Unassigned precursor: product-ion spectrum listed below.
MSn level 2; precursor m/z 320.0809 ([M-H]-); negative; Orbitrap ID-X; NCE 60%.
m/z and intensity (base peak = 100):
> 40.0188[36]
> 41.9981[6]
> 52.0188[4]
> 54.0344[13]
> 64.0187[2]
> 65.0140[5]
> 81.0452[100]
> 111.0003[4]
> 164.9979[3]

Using [M-H]-, the arithmetic 320.0809 + 1.0073 gives 321.0882 Da for M.
Of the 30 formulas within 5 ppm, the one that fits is C15H16ClN3O3 (+0.5 ppm, RDBE 9).
Explaining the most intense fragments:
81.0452 C4H5N2-, loss of C11H10ClNO3
65.0140 C3HN2-, loss of C12H14ClNO3
54.0344 C3H4N-, loss of C12H11ClN2O3
52.0188 C3H2N-, loss of C12H13ClN2O3
41.9981 CNO-, loss of C14H15ClN2O2; cyanate
Matched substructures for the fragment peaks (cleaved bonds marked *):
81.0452 *c1cc(C)[nH]n1
65.0140 *c1cc(*)[nH]n1
With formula C15H16ClN3O3, the structure that explains the spectrum is CCC(NC(=O)c1cc(C)[nH]n1)(C(=O)O)c1ccc(Cl)cc1.
